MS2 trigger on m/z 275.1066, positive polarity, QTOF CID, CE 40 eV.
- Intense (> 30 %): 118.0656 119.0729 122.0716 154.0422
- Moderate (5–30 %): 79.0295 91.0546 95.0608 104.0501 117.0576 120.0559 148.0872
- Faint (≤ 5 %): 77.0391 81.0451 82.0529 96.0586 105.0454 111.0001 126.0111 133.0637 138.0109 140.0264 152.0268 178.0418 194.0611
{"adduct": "[M+H]+", "formula": "C14H15ClN4", "smiles": "Clc1cccc(N2CCN(c3cnccn3)CC2)c1"}
